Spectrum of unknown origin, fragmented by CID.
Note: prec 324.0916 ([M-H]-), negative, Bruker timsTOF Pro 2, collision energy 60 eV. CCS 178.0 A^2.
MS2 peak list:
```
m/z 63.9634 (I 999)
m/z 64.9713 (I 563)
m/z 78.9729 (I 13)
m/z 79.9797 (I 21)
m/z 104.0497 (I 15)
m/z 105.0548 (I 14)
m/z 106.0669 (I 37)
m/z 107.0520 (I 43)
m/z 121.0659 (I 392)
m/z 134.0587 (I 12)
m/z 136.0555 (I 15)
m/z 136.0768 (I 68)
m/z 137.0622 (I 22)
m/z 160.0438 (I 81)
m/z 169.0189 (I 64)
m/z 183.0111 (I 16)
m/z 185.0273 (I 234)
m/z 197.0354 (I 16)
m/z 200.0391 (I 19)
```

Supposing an [M-H]- ion, M works out to 324.0916 + 1.0073 = 325.0989 Da.
Candidates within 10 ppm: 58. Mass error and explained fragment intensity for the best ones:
C15H19NO5S +1.5 ppm, 100%
C12H20FNO6S -2.0 ppm, 100%
C10H20ClN5O3S +4.1 ppm, 100%
C9H20N5O4PS +4.7 ppm, 100%
Tie-break: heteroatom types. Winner C15H19NO5S (+1.5 ppm, RDBE 7); runner-up C12H20FNO6S needs more element kinds.
Main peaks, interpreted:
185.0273 C8H9O3S-, loss of C7H9NO2
160.0438 C6H10NO2S-, loss of C9H8O3
121.0659 C8H9O-, loss of C7H9NO4S
64.9713 HO2S-, loss of C15H17NO3
63.9634 O2S-, loss of C15H18NO3
So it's C1C=C(C)CCN1S(=O)(=O)c1cc(COC)cc(C(=O)O)c1, which fits C15H19NO5S.
